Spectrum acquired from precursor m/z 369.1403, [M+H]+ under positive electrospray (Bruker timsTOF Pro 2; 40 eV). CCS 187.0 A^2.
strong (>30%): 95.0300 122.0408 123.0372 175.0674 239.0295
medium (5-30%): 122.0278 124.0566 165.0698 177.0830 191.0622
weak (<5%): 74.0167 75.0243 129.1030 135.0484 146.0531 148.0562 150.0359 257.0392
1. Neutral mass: 368.1318
2. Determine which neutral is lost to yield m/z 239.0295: C6H14N2O
3. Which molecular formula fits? C16H21FN4O3S
4. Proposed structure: CCNC(=O)CN(CC)S(=O)(=O)c1cnn(-c2ccc(F)cc2)c1C
